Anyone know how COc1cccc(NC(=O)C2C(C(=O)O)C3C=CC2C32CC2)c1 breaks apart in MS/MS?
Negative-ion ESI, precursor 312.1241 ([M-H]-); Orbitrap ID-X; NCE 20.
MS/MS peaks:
#1 99.0082 | 100 C4H3O3-
#2 212.1069 | 6
#3 268.1345 | 20 C17H18NO2-
#4 294.1137 | 19 C18H16NO3-
#5 312.1245 | 99 C18H18NO4-
